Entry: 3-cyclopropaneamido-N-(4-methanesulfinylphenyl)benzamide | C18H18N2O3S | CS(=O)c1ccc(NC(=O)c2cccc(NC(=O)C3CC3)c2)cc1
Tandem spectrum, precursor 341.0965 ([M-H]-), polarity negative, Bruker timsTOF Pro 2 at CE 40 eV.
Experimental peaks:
[134.024,11], [138.002,6], [159.069,8], [160.077,3], [165.997,72], [215.040,2], [226.074,3], [252.055,3], [257.038,3], [258.046,8], [268.032,7], [283.067,2], [285.034,12], [293.091,2], [294.101,22], [326.074,100]
Ion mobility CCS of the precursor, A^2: 192.3
